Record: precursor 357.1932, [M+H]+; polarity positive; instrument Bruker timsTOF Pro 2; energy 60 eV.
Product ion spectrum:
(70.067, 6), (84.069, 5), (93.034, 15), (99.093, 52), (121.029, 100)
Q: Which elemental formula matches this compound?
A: C19H24N4O3
Q: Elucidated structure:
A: O=C(c1ccccc1O)N1CCN(Cc2nc(C3CCCC3)no2)CC1
Q: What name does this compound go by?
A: 2-{4-[(3-cyclopentyl-1,2,4-oxadiazol-5-yl)methyl]piperazine-1-carbonyl}phenol
